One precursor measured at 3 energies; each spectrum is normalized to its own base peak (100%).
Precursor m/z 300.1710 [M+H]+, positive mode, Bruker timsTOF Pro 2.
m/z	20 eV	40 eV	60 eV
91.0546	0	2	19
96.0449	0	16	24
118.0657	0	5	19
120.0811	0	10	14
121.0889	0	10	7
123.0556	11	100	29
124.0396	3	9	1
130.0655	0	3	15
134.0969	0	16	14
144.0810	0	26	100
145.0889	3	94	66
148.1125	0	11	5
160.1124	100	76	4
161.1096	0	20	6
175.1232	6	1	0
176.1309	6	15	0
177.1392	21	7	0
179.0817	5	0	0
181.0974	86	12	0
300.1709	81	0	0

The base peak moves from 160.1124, C11H14N+, at the lowest energy to 144.0810, C10H10N+, at the highest.
Formula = C17H21N3O2
Name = 1-(1,3-dimethyl-2,3,4,5-tetrahydro-1H-1,4-benzodiazepin-4-yl)-2-(5-methyl-1,2-oxazol-3-yl)ethan-1-one
Smiles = Cc1cc(CC(=O)N2Cc3ccccc3N(C)CC2C)no1
